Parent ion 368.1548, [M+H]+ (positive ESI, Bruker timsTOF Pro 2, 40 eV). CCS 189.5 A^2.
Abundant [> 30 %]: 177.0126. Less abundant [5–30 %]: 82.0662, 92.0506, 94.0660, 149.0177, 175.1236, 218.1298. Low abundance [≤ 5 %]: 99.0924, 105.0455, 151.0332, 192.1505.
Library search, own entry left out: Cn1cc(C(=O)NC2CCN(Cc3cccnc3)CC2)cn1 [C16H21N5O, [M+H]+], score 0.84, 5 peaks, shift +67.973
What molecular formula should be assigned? C19H21N5OS
Main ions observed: 177.0126 C8H5N2OS+; 175.1236 C11H15N2+; 92.0506 C6H6N+
Candidate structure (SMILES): Nc1c(C(=O)NC2CCN(Cc3cccnc3)CC2)sc2ncccc12
